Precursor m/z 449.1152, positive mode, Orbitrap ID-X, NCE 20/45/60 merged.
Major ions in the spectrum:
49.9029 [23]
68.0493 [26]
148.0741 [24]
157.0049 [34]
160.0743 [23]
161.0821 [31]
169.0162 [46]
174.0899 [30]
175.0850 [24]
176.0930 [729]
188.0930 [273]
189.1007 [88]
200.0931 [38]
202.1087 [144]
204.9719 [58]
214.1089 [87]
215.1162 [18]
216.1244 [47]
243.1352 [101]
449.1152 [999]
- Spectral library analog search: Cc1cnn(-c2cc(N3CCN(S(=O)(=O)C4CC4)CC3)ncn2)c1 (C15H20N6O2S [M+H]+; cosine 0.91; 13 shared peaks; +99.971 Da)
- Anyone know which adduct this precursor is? [M+H]+
- neutral_monoisotopic_mass: 448.1084
- Formulas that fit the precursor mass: C11H22ClF5N6O3S (-0.8 ppm), C19H21ClN6O3S (-1.1 ppm), C19H19Cl2FN8 (-3.2 ppm), C20H21F4O5P (+3.7 ppm), C30H18F2S (-4.0 ppm); 169 CHNOPSFCl formulas within 5 ppm
- Best-fit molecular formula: C19H21ClN6O3S
- Precursor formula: C19H22ClN6O3S+
- Note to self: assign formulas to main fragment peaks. 202.1087 C10H12N5+; 188.0930 C9H10N5+; 176.0930 C8H10N5+
- Key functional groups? methoxy, sulfonamide, benzene ring, piperazine, pyrazole, pyrimidine, aryl chloride
- Molecular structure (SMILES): COc1ccc(S(=O)(=O)N2CCN(c3cc(-n4cccn4)nc(C)n3)CC2)cc1Cl
